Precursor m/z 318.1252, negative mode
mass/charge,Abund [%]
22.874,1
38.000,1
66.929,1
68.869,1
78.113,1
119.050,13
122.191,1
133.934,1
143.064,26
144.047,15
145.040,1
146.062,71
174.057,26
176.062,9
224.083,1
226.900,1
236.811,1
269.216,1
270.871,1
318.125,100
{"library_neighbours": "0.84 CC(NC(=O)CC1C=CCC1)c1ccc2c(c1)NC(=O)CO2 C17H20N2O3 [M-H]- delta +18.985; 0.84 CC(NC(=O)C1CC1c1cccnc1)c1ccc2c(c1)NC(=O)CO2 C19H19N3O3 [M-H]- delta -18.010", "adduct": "[M-H]-", "formula": "C19H17N3O2", "precursor_ion": "C19H16N3O2-", "fragments": "174.057 C10H8NO2-; 146.062 C9H8NO-; 144.047 C9H6NO-; 143.064 C9H7N2-; 119.050 C8H7O-", "rdbe": "13", "smiles": "C(C)(Nc1ccc2ccccc2n1)c1ccc2c(c1)NC(=O)CO2", "instrument": "Bruker timsTOF Pro 2", "collision_energy": "stepped 20/40/60 eV", "ccs": "191.8"}
